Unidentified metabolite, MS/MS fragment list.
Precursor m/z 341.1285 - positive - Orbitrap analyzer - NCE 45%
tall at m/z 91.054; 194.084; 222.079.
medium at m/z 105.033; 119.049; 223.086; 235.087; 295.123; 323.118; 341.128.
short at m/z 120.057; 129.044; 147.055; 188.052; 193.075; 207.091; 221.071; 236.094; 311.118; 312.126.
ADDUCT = [M+H]+
FORMULA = C22H16N2O2
SMILES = O=C(COc1cccc(-c2cnc3ccccc3n2)c1)c1ccccc1
NAME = 1-phenyl-2-(3-quinoxalin-2-ylphenoxy)ethanone
